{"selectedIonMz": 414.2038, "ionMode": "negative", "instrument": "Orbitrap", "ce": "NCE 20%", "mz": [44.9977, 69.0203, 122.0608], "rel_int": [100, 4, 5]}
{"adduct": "[M+HCOO]-", "candidate_formulas": "C21H27N3O3 (+1.0 ppm), C19H29F2N3S (+1.5 ppm), C18H28FN3O4 (-2.1 ppm); 21 CHNOPSFCl formulas within 5 ppm", "formula": "C21H27N3O3", "precursor_ion": "C22H28N3O5-", "fragments": "122.0608 C7H8NO-", "smiles": "O=C(NCc1noc2c1CCCC2)N1CCOC(CCc2ccccc2)C1", "name": "2-(2-phenylethyl)-N-[(4,5,6,7-tetrahydro-1,2-benzoxazol-3-yl)methyl]morpholine-4-carboxamide"}
